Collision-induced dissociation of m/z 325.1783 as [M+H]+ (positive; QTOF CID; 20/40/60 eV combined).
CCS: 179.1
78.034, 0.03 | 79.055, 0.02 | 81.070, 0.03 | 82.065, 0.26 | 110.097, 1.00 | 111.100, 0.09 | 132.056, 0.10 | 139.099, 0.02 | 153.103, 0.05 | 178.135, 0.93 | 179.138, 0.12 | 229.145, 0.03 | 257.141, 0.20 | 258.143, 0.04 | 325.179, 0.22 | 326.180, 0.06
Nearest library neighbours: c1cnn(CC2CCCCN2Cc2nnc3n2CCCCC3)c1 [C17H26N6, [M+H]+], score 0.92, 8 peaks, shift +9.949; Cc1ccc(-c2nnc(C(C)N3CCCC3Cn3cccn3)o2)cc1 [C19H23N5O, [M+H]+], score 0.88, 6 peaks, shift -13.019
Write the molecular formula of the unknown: C17H20N6O
Main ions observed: 178.135 C10H16N3+, 110.097 C7H12N+, 82.065 C5H8N+
Record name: 3-[5-({2-[(1H-pyrazol-1-yl)methyl]piperidin-1-yl}methyl)-1,2,4-oxadiazol-3-yl]pyridine
Deduced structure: c1cnn(CC2CCCCN2Cc2nc(-c3cccnc3)no2)c1
